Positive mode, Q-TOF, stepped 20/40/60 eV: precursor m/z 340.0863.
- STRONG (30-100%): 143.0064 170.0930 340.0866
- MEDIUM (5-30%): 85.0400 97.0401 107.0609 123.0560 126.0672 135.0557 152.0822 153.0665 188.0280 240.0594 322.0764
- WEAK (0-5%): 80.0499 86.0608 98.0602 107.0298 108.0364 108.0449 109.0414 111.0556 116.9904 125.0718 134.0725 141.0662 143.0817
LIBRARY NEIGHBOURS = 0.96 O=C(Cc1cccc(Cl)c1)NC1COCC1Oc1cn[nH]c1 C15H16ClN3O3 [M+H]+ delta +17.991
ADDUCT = [M+H]+
CANDIDATE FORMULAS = C15H15ClFN3O3 (+1.3 ppm), C11H19ClF4NO2P (+3.6 ppm), C17H14N3O3P (+5.1 ppm), C12H19ClFN3O3S (-8.7 ppm), C11H16F6NO2P (-9.6 ppm); 87 CHNOPSFCl formulas within 10 ppm
FORMULA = C15H15ClFN3O3
FRAGMENTS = 322.0764 C15H14ClFN3O2+; 143.0064 C7H5ClF+; 135.0557 C7H7N2O+
SMILES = O=C(Cc1ccc(F)c(Cl)c1)NC1COCC1Oc1cn[nH]c1
